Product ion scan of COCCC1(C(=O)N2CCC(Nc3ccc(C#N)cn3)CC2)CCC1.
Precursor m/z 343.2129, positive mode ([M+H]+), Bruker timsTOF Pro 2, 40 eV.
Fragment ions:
strong (>30%): 81.0701
medium (5-30%): 79.0545 83.0858 113.0965 164.1078 186.1035 283.1565
weak (<5%): 77.0385 110.0603 141.0916 158.0715 311.1871
CCS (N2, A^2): 186.5
